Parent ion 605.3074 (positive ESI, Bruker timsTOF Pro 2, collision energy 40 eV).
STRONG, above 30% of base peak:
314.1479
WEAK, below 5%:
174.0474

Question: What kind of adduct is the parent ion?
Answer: [2M+Na]+
Question: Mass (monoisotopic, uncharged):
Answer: 291.1583
Question: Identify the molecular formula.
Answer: C15H21N3O3
